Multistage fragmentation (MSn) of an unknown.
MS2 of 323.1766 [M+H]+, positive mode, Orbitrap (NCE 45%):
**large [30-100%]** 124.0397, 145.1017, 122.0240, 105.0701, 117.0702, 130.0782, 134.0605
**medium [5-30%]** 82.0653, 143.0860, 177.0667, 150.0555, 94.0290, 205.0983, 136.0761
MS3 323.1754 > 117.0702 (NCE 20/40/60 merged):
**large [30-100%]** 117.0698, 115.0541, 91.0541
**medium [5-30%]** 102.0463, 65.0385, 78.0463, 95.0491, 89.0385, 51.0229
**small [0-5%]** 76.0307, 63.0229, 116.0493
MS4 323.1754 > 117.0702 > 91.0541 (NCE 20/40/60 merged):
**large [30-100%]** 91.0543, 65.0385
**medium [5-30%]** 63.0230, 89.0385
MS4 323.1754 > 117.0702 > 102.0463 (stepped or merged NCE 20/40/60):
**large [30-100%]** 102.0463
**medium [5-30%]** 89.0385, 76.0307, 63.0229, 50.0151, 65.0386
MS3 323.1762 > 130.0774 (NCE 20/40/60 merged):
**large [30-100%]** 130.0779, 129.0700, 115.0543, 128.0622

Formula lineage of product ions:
C20H23N2O2+ -(C11H14N2O2)-> C9H9+ -(C2H2)-> C7H7+
C20H23N2O2+ -(C11H14N2O2)-> C9H9+ -(CH3)-> C8H6+
C20H23N2O2+ -(C10H13N2O2)-> C10H10+
Q: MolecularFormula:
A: C20H22N2O2
Q: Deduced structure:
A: Cc1ccccc1C1CC(N(C(=O)c2cncc(O)c2)C2CC2)C1
Q: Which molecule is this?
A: N-cyclopropyl-5-hydroxy-N-[3-(2-methylphenyl)cyclobutyl]pyridine-3-carboxamide
